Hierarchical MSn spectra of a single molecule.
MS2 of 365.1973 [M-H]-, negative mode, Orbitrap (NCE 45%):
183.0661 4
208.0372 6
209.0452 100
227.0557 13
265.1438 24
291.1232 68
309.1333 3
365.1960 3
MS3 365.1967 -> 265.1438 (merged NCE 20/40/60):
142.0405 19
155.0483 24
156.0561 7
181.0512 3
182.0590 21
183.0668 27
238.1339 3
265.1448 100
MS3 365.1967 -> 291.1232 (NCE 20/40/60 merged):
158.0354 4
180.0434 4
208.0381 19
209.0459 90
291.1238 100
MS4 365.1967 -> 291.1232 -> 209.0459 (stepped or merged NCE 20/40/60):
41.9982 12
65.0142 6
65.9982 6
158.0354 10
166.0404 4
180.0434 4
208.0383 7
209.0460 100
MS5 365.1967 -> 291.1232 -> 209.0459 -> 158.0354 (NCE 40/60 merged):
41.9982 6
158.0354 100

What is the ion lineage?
C21H25N4O2- -(C5H8O2)-> C16H17N4-
C21H25N4O2- -(C4H10O)-> C17H15N4O- -(C6H10)-> C11H5N4O- -(C3HN)-> C8H4N3O-
- So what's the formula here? C21H26N4O2
- Predicted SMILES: CCC(C)OC(=O)c1c(N)n(C2CCCCC2)c2nc3ccccc3nc12
- Putative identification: butan-2-yl 2-amino-1-cyclohexylpyrrolo[3,2-b]quinoxaline-3-carboxylate
